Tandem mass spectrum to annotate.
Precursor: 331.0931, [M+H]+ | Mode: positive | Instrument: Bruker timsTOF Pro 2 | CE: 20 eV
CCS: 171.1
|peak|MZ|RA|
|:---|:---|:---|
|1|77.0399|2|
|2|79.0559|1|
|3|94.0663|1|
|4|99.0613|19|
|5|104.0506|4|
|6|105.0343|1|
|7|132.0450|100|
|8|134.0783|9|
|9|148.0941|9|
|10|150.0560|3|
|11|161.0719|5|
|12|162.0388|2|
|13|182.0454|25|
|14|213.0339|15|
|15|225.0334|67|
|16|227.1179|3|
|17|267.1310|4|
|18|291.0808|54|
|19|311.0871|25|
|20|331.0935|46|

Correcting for [M+H]+, the parent compound comes out at 331.0931 - 1.0073 = 330.0858 Da.
83 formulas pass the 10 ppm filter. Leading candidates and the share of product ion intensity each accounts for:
C14H14ClF3N4 -0.3 ppm, 75%
C13H15FN2O7 -1.5 ppm, 74%
C14H16F2N2O3S +2.6 ppm, 100%
C9H12ClFN10O -3.0 ppm, 77%
C12H18F4N2S2 +3.2 ppm, 89%
Highest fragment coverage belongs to C14H16F2N2O3S, which deviates by +2.6 ppm and has RDBE 7.
Fragment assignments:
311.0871 C14H16FN2O3S+, loss of hydrogen fluoride (FH)
291.0808 C14H15N2O3S+, loss of F2H2
225.0334 C9H9N2O3S+, loss of C5H8F2
182.0454 C6H10F2NOS+, loss of C8H7NO2
99.0613 C6H8F+, loss of C8H9FN2O3S
The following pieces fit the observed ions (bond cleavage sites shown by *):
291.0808 *C1(*)CCN(S(=O)(=O)Cc2noc3ccccc23)CC1C
Structure: CC1CN(S(=O)(=O)Cc2noc3ccccc23)CCC1(F)F (C14H16F2N2O3S).
